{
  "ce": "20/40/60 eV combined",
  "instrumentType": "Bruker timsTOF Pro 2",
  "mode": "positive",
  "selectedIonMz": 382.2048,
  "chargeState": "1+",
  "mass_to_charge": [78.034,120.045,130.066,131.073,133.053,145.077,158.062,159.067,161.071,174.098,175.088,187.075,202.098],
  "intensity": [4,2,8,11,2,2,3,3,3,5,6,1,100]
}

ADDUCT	[M+H]+
FORMULA	C21H24FN5O
SMILES	Cc1nn(C)c(Oc2cccnc2)c1CN1CCN(c2ccccc2F)CC1
